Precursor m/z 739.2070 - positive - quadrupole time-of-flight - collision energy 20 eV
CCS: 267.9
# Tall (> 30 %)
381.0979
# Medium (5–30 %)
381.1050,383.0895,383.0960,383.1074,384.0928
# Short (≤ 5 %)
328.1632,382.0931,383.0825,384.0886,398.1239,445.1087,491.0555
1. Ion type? [2M+Na]+
2. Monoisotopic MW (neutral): 358.1084
3. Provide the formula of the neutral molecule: C19H19ClN2O3
